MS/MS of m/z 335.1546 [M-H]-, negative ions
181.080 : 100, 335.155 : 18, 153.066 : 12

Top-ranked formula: C16H24N4O2S. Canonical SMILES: NC(=O)CC1CC(NC(=O)Nc2ncc(C3CCCCC3)s2)C1. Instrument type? Bruker timsTOF Pro 2. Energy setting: 20 eV. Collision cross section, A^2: 188.1.
